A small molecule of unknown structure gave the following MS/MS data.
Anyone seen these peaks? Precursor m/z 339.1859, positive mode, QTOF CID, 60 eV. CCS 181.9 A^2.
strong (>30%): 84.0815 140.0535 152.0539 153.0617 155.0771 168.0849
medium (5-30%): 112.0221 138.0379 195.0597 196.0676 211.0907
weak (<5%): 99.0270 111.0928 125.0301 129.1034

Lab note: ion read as [M+H]+, so M = 339.1859 - 1.0073 = 338.1786 Da.
Elemental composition C16H26N4O2S (+2.9 ppm, RDBE 6), picked from 35 formulas within 10 ppm.
Main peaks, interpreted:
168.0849 C9H14NS+, loss of C7H13N3O2
155.0771 C8H13NS+, loss of C8H14N3O2
153.0617 C8H11NS+, loss of C8H16N3O2
152.0539 C8H10NS+, loss of C8H17N3O2
84.0815 C5H10N+, loss of C11H17N3O2S
Here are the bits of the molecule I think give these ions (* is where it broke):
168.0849 *CCc1nc(C(C)(C)C)cs1
155.0771 *Cc1nc(C(C)(C)C)cs1
153.0617 *Cc1nc(C(C)(C)C)cs1
152.0539 *Cc1nc(C(C)(C)C)cs1
Correct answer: CC(C)(C)c1csc(CCNC(=O)NC2CCCCNC2=O)n1 with formula C16H26N4O2S
